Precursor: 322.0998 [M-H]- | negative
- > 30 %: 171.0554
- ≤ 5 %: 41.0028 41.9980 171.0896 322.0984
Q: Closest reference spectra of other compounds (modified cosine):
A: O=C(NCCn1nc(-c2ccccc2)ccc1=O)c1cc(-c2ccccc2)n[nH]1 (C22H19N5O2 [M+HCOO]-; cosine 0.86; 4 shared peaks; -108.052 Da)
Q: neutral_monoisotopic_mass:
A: 323.1070
Q: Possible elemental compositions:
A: C18H14FN3O2 (+0.2 ppm), C15H18ClF4N (+2.1 ppm), C15H15F2N3O3 (-3.3 ppm), C8H20F2N3O6P (+4.0 ppm), C11H11F2N9O (+5.0 ppm); 28 CHNOPSFCl formulas within 5 ppm
Q: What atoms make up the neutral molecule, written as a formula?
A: C18H14FN3O2
Q: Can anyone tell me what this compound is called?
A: N-[(4-fluorophenyl)methyl]-6-oxo-2-phenyl-1,6-dihydropyrimidine-5-carboxamide
Q: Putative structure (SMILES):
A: O=C(NCc1ccc(F)cc1)c1cnc(-c2ccccc2)[nH]c1=O
Q: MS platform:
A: Orbitrap ID-X
Q: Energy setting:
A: NCE 60%
